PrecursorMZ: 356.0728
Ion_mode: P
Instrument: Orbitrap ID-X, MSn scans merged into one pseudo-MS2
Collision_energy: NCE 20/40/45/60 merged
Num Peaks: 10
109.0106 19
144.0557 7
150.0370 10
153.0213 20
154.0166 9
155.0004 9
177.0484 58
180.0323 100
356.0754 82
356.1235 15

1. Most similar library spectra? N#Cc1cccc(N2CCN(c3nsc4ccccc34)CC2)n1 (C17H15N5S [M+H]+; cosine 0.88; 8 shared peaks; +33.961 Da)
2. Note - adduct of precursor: [M+H]+
3. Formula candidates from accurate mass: C10H13F3N5O4P (-0.6 ppm), C17H14ClN5S (-0.9 ppm), C22H13NO2S (-3.3 ppm); 59 CHNOPSFCl formulas within 5 ppm
4. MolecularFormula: C17H14ClN5S
5. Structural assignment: N#Cc1cnc(N2CCN(c3nc4ccccc4s3)CC2)c(Cl)c1
6. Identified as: 6-[4-(1,3-benzothiazol-2-yl)piperazin-1-yl]-5-chloropyridine-3-carbonitrile
